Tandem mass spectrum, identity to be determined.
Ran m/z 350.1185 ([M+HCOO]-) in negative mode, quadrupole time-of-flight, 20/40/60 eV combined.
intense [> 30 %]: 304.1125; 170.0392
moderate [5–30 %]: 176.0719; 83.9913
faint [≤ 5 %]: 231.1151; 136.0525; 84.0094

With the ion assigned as [M+HCOO]-, the free molecule has mass 350.1185 - 44.9982 = 305.1203.
Of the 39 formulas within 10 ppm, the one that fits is C15H19N3O2S (+1.6 ppm, RDBE 8).
Breaking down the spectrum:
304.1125 C15H18N3O2S-, loss of formic acid from the adduct (CH2O2)
176.0719 C10H10NO2-, loss of C6H10N2O2S
170.0392 C6H8N3OS-, loss of C10H12O3
83.9913 C3H2NS-, loss of C13H18N2O4
Fragmentation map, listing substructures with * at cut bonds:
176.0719 *C(=O)NC(CO)Cc1ccccc1
170.0392 *NC(=O)NC(C)c1nccs1
83.9913 *c1nccs1
Result: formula C15H19N3O2S, SMILES CC(NC(=O)NC(CO)Cc1ccccc1)c1nccs1
